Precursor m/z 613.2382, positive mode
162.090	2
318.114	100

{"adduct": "[2M+Na]+", "neutral_mass": "295.1242", "formula": "C15H21NO3S", "groups": "carboxylic acid, amide, piperidine, thiophene", "smiles": "Cc1ccc(CC(=O)N2CCCCC2CCC(=O)O)s1", "name": "3-{1-[2-(5-methylthiophen-2-yl)acetyl]piperidin-2-yl}propanoic acid", "instrument": "Bruker timsTOF Pro 2", "collision_energy": "40 eV", "ccs": "234.9"}
